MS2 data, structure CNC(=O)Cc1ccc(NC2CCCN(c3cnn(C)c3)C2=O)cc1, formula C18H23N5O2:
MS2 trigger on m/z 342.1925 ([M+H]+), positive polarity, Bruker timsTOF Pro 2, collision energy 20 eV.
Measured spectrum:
strong (>30%): 150.103 [C8H12N3+] 283.156 [C16H19N4O+] 342.193 [C18H24N5O2+]
medium (5-30%): 178.098 [C9H12N3O+] 217.134 [C13H17N2O+] 311.151 [C17H19N4O2+] 324.182 [C18H22N5O+]
weak (<5%): 165.103 [C9H13N2O+] 245.129 [C14H17N2O2+] 314.197 [C17H24N5O+]
